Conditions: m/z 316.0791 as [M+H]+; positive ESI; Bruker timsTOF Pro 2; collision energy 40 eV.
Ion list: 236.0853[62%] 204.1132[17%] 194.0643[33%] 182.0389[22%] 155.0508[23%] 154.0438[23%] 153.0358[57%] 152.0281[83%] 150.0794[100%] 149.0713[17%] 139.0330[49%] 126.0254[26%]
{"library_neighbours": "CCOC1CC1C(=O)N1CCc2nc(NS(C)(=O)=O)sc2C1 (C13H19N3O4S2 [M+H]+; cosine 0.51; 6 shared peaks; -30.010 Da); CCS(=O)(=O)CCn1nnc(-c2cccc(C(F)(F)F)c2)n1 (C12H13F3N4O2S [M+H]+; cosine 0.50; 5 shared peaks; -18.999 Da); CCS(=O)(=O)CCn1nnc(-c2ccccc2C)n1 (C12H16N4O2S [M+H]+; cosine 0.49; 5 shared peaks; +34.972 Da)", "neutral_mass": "315.0711", "candidate_formulas": "C9H18NO9P (-0.3 ppm), C12H17N3O3S2 (+2.2 ppm), C8H16F2N5O2PS (-3.9 ppm), C12H12ClF2N5O (+6.3 ppm); 59 CHNOPSFCl formulas within 10 ppm", "formula": "C12H17N3O3S2", "fragments": "236.0853 C11H14N3OS+; 154.0438 C6H8N3S+; 152.0281 C6H6N3S+; 139.0330 C6H7N2S+; 126.0254 C5H6N2S+", "rdbe": "6", "name": "N-[5-(2-cyclopropylacetyl)-4H,5H,6H,7H-[1,3]thiazolo[5,4-c]pyridin-2-yl]methanesulfonamide", "smiles": "CS(=O)(=O)Nc1nc2c(s1)CN(C(=O)CC1CC1)CC2"}
